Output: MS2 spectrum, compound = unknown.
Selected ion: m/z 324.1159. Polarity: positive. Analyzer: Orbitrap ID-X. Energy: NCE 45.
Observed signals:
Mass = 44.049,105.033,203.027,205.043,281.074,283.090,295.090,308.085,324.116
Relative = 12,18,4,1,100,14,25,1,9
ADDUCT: [M+H]+
PRECURSOR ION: C18H18N3OS+
FRAGMENTS: 295.090 C17H15N2OS+; 283.090 C16H15N2OS+; 281.074 C16H13N2OS+; 203.027 C10H7N2OS+; 105.033 C7H5O+; 44.049 C2H6N+
FORMULA: C18H17N3OS
SMILES: CN1CCc2nc(SCC(=O)c3ccccc3)c(C#N)cc2C1
NAME: 6-methyl-2-[(2-oxo-2-phenylethyl)sulfanyl]-5,6,7,8-tetrahydro[1,6]naphthyridine-3-carbonitrile
